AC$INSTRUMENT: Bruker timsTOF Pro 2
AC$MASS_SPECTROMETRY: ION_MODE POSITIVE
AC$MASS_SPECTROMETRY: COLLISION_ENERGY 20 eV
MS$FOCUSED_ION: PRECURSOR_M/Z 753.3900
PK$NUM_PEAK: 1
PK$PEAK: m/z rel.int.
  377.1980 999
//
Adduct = [2M+H]+
Formula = C22H24N4O2
Fragments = 377.1980 C22H25N4O2+
